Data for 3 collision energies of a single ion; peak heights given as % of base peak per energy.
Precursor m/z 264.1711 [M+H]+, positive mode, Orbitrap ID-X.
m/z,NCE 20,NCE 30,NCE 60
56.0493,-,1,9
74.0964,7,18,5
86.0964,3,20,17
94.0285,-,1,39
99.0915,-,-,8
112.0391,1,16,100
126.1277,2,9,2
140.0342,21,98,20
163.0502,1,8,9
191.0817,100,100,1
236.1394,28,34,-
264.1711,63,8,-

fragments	236.1394 C12H18N3O2+, 191.0817 C10H11N2O2+, 94.0285 C5H4NO+, 86.0964 C5H12N+, 74.0964 C4H12N+
formula	C14H21N3O2
smiles	C1CC(N(CC)CC)CN1C(=O)c1cccc(=O)[nH]1
